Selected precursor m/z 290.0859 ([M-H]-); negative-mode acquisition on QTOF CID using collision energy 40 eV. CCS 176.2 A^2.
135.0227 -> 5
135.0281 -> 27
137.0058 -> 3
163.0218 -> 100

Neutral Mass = 291.0929
Formula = C15H17NO3S
Fragments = 163.0218 C9H7OS-, 135.0281 C8H7S-
Name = N-{[1-(hydroxymethyl)cyclopropyl]methyl}-5-(5-methylfuran-2-yl)thiophene-2-carboxamide
Smiles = Cc1ccc(-c2ccc(C(=O)NCC3(CO)CC3)s2)o1
